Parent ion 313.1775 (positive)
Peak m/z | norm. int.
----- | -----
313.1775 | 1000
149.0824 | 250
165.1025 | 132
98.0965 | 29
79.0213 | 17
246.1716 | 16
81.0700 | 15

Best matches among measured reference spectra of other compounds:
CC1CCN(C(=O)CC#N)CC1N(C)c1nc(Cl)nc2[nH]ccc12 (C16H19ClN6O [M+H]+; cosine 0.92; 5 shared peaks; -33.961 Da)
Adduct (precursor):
[M+H]+
What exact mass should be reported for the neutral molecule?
312.1699
Which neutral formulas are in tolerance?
C18H23F3O (+0.4 ppm), C13H29FN2OS2 (-1.0 ppm), C16H20N6O (+1.2 ppm), C21H22F2 (+4.1 ppm), C14H30FO2PS (+4.5 ppm); 15 CHNOPSFCl formulas within 5 ppm
What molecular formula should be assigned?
C16H20N6O
What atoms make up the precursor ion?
C16H21N6O+
Q: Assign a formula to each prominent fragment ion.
165.1025 C9H13N2O+, 149.0824 C7H9N4+
Any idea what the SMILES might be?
CC1CCN(C(=O)CC#N)CC1N(C)c1ncnc2[nH]ccc12
Which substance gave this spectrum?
Tofacitinib
MS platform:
Orbitrap ID-X
Energy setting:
NCE 20%
